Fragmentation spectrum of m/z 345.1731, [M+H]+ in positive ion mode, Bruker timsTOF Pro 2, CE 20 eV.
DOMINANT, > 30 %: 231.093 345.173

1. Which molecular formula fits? C18H21FN4O2
2. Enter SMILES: c1cc(-n2ncc(C(=O)N3CCC(C(N)=O)C3)c2C(C)C)ccc1F
